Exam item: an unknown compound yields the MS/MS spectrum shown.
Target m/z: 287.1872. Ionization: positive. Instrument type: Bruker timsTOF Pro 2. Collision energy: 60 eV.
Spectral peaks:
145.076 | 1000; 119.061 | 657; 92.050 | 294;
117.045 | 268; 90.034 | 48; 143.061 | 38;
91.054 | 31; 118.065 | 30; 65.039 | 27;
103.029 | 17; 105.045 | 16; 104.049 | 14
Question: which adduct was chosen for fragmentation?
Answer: [M+H]+
Question: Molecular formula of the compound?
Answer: C16H22N4O
Question: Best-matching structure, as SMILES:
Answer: Cc1cccc2nc(CNC3(C(N)=O)CCCCC3)cn12
